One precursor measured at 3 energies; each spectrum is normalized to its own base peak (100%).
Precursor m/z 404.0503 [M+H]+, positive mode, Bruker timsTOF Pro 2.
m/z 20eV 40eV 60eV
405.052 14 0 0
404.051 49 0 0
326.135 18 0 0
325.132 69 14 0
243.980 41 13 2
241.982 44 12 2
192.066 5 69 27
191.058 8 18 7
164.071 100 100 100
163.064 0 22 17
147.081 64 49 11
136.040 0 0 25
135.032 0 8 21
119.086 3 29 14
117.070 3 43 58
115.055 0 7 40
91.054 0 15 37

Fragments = 325.132 C19H19NO4+; 241.982 C9H9BrNO2+; 192.066 C10H10NO3+; 191.058 C10H9NO3+; 164.071 C9H10NO2+; 163.064 C9H9NO2+; 147.081 C10H11O+; 119.086 C9H11+
Formula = C19H18BrNO4
Smiles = O=C(COc1ccc2c(c1)CCC2)Nc1cc2c(cc1Br)OCCO2
